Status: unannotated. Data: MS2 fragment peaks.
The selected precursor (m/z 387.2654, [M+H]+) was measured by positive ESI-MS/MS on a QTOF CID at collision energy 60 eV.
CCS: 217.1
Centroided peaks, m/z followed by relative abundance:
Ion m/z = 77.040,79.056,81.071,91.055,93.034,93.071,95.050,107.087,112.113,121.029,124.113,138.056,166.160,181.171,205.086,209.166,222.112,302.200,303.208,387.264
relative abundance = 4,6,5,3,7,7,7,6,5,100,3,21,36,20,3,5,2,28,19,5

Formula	C23H34N2O3
Groups	amide, tertiary amine, benzene ring, piperidine
Smiles	CN1CCC2(CCC(NC(=O)c3ccc(OC4CCOCC4)cc3)CC2)CC1
Name	N-{3-methyl-3-azaspiro[5.5]undecan-9-yl}-4-(oxan-4-yloxy)benzamide
